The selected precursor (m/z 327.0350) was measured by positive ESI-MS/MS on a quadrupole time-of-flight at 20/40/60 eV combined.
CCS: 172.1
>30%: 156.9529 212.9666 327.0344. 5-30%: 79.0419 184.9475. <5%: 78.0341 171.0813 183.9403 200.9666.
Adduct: [M+H]+
Formula: C13H15BrN2O3
Smiles: O=C(NCC(CC1CC1)C(=O)O)c1ccncc1Br
